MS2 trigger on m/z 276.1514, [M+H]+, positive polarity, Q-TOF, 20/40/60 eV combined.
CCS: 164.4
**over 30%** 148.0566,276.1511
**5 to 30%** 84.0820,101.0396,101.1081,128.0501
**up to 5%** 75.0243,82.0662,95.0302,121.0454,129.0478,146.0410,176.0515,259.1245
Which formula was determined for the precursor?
C15H19FN3O+
Calculated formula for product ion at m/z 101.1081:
C5H13N2+
So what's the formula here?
C15H18FN3O
Structure, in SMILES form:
C1CC(N)C(C)N1C(=O)Cc1c[nH]c2ccc(F)cc12
Compound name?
rac-1-[(2R,3R)-3-amino-2-methylpyrrolidin-1-yl]-2-(5-fluoro-1H-indol-3-yl)ethan-1-one
